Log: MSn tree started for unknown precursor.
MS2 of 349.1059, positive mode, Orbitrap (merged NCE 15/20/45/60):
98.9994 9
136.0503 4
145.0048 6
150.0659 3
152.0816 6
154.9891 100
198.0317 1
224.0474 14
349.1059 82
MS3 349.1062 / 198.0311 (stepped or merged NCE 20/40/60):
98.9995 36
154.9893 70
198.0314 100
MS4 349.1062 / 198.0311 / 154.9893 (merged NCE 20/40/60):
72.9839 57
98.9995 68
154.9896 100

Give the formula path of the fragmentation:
C16H18ClN4O3+, minus C7H9N3O gives C9H9ClNO2+, minus C2H5N gives C7H4ClO2+
1. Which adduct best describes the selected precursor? [M+H]+
2. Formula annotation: C16H17ClN4O3
3. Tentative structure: COc1cc(N2CCN(C(=O)c3cc(O)ccc3Cl)CC2)ncn1
